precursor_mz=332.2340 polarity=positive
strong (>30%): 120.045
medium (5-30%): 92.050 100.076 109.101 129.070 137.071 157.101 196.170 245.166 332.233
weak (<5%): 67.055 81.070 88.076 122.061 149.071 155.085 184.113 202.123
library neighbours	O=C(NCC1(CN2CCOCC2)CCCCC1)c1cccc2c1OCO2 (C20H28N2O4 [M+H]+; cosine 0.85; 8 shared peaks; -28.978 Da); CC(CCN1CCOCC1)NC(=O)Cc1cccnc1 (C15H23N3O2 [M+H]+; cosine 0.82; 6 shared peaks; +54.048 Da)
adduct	[M+H]+
formula	C19H29N3O2
neutral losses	C4H9NO (morpholine) to 245.166
groups	amide; tertiary amine; pyridine; morpholine
smiles	Cc1ncccc1C(=O)NCC1(CN2CCOCC2)CCCCC1
instrument	Bruker timsTOF Pro 2
collision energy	40 eV
ccs	181.4
